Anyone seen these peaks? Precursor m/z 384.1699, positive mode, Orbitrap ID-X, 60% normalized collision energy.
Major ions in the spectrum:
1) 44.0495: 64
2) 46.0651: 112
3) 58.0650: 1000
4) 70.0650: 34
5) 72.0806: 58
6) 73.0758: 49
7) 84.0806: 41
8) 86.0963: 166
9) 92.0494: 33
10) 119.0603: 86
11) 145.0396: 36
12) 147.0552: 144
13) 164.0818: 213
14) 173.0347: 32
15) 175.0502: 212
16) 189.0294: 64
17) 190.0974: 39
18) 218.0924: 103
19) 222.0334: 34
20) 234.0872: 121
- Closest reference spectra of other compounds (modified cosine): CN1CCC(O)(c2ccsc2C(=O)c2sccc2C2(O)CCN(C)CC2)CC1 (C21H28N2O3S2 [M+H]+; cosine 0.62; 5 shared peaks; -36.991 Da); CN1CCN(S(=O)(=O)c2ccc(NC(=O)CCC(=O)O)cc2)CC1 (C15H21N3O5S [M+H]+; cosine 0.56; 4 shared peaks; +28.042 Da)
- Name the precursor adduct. [M+H]+
- exact_mass_neutral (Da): 383.1627
- What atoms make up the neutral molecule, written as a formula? C16H25N5O4S
- Formula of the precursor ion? C16H26N5O4S+
- Give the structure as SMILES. Cc1oc(-c2[nH]ncc2C(=O)N(C)C)cc1S(=O)(=O)NCCCN(C)C
- Molecule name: 5-(4-{[3-(DIMETHYLAMINO)PROPYL]SULFAMOYL}-5-METHYLFURAN-2-YL)-N,N-DIMETHYL-1H-PYRAZOLE-4-CARBOXAMIDE
